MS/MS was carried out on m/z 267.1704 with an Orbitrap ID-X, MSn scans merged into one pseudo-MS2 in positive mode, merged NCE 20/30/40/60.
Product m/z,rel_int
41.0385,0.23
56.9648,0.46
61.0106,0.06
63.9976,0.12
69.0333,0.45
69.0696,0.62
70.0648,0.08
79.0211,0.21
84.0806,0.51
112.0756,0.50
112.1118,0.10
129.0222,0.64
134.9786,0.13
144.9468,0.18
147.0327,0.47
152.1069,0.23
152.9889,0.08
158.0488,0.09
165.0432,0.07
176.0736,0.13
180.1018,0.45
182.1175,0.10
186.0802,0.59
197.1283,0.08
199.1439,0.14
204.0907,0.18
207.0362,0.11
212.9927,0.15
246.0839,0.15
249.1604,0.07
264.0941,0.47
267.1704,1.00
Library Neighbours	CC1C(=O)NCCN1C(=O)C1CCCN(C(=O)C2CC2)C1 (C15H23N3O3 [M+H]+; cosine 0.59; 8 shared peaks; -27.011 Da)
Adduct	[M+H-H2O]+
Formula	C14H24N2O4
Precursor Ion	C14H23N2O3+
Diagnostic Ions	84.0806 = tetrahydropyridinium (piperidine type)
Smiles	C1CCC(C(=O)NCC(C)(O)CO)CN1C(=O)C1CC1
